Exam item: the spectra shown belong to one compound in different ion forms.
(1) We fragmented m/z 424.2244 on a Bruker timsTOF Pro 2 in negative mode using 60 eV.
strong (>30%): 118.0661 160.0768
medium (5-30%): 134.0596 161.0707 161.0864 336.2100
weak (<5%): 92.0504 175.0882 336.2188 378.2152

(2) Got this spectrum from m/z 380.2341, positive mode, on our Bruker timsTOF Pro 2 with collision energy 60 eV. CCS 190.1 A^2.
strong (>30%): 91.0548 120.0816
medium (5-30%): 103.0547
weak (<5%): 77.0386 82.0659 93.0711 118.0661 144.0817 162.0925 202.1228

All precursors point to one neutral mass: 379.2262 from 424.2244 as [M+HCOO]-, 379.2268 from 380.2341 as [M+H]+.
{"formula": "C23H29N3O2", "fragments": "from the [M+HCOO]- precursor, 336.2100 C21H26N3O-, 161.0707 C9H9N2O-, 160.0768 C10H10NO-, 134.0596 C8H8NO-, 118.0661 C8H8N-", "smiles": "CC(=O)Nc1cccc(C(C)NC(=O)C2CCN(Cc3ccccc3)CC2)c1", "name": "1-benzyl-N-[1-(3-acetamidophenyl)ethyl]piperidine-4-carboxamide"}
